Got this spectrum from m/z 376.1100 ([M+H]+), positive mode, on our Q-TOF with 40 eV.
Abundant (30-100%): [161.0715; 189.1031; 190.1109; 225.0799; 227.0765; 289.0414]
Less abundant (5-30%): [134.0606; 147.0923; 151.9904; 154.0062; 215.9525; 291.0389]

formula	C15H22ClN3O4S
rdbe	6
smiles	CCN(CC)C(=O)c1ccc(NS(=O)(=O)N2CC(OC)C2)cc1Cl
